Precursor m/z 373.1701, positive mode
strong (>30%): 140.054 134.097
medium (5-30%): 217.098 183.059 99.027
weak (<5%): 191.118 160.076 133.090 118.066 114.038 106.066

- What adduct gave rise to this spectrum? [M+H]+
- Formulas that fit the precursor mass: C19H21F5N2 (+0.9 ppm), C19H24N4O2S (+2.2 ppm), C11H28N6O4S2 (+4.0 ppm), C11H25FN6O5S (+10.0 ppm); 83 CHNOPSFCl formulas within 10 ppm
- Elemental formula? C19H24N4O2S
- Product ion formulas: 217.098 C12H13N2O2+; 191.118 C11H15N2O+; 183.059 C8H11N2OS+; 160.076 C10H10NO+; 140.054 C7H10NS+; 134.097 C9H12N+; 114.038 C5H8NS+; 106.066 C7H8N+
- Name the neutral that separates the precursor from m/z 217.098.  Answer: C7H12N2S
- Contained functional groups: amide; urea; benzene ring; thiazole
- Putative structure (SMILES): Cc1nc(C)c(C(C)NC(=O)NCC(=O)N2CCCc3ccccc32)s1
- Instrument: Bruker timsTOF Pro 2
- Collision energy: 40 eV
- Collision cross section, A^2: 185.9
